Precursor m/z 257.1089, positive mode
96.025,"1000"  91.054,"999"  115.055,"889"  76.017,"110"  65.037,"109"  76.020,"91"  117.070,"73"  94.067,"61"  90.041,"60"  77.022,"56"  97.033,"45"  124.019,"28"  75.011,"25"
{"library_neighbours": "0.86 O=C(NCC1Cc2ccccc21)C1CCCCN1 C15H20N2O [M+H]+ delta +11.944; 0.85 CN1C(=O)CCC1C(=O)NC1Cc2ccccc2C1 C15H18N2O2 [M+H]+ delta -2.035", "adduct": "[M+H-H2O]+", "formula": "C15H15FN2O2", "diagnostic_ions": "91.054 = benzyl/tropylium", "groups": "amide, alcohol, benzene ring, pyridine, aryl fluoride", "smiles": "O=C(NC(CO)Cc1ccccc1)c1cncc(F)c1", "name": "5-fluoro-N-(1-hydroxy-3-phenylpropan-2-yl)pyridine-3-carboxamide", "instrument": "Bruker timsTOF Pro 2", "collision_energy": "60 eV", "ccs": "154.4"}
